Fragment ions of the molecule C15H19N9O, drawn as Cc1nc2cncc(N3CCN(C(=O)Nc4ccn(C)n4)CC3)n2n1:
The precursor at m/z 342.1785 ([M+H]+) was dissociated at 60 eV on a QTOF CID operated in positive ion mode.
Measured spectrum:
strong (>30%): 96.0556 [C4H6N3+] 124.0509 [C5H6N3O+]
medium (5-30%): 81.0443 [C4H5N2+] 109.0762 123.0668 [C5H7N4+] 135.0660 [C6H7N4+] 176.0919 [C8H10N5+]
weak (<5%): 82.0392 [C3H4N3+]
Collision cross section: 187.2
